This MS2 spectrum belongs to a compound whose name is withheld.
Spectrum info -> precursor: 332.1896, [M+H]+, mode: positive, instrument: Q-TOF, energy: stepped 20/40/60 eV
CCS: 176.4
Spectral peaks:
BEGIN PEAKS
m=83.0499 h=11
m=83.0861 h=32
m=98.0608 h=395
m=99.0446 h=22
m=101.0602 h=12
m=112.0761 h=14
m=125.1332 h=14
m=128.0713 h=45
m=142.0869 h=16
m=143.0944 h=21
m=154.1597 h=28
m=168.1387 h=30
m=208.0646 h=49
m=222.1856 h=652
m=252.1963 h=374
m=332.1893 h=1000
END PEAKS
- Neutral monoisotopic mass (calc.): 331.1817
- Ion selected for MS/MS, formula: C16H30NO4S+
- Major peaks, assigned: 252.1963 C15H26NO2+, 222.1856 C14H24NO+, 208.0646 C7H14NO4S+, 128.0713 C6H10NO2+, 98.0608 C5H8NO+
- Formula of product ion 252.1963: C15H26NO2+
- Name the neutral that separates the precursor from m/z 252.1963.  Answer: CH4O2S
- Formula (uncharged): C16H29NO4S
- RDB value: 3
- Detected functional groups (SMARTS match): amide
- Output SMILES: CC1(CNC(=O)C2(S(C)(=O)=O)CCOCC2)CCCCCC1
- Any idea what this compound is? 4-methanesulfonyl-N-[(1-methylcycloheptyl)methyl]oxane-4-carboxamide
